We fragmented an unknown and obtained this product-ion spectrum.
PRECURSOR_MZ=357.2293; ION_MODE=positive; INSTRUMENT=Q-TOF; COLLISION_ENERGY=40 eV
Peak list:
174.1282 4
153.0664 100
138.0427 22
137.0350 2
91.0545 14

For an [M+H]+ ion, the uncharged species has mass 357.2293 - 1.0073 = 356.2220 Da.
Accurate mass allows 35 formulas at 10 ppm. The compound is C20H28N4O2 (+2.2 ppm, 9 rings plus double bonds).
Major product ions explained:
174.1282 C12H16N+, loss of C8H13N3O2
153.0664 C7H9N2O2+, loss of C13H20N2
138.0427 C6H6N2O2+, loss of C14H23N2
91.0545 C7H7+, loss of C13H22N4O2; benzyl/tropylium
Assign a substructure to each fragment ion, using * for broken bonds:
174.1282 *C1CCN(Cc2ccccc2)CC1
153.0664 *C(=O)c1c(C)nn(C)c1OC
91.0545 *Cc1ccccc1
The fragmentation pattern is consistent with C1CC(N(C)C(=O)c2c(C)nn(C)c2OC)CCN1Cc1ccccc1, formula C20H28N4O2.
